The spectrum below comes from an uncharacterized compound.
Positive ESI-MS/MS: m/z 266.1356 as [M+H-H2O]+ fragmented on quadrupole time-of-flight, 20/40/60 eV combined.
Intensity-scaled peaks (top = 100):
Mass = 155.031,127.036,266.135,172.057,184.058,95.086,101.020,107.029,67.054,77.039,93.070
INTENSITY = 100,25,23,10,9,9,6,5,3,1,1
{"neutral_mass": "283.1384", "precursor_ion": "C15H18F2NO+", "fragments": "184.058 C9H8F2NO+, 172.057 C8H8F2NO+, 155.031 C8H5F2O+, 127.036 C7H5F2+, 107.029 C7H4F+, 95.086 C7H11+", "formula": "C15H19F2NO2", "smiles": "Cc1cc(C(=O)NCC2CCCC(O)C2)c(F)cc1F"}
